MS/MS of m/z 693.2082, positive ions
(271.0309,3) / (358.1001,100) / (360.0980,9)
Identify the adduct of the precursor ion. [2M+Na]+
Write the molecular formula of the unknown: C16H18FN3O2S
Which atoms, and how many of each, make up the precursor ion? C32H36F2N6NaO4S2+
Which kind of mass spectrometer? Bruker timsTOF Pro 2
Collision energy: stepped 20/40/60 eV
Collision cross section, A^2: 265.9
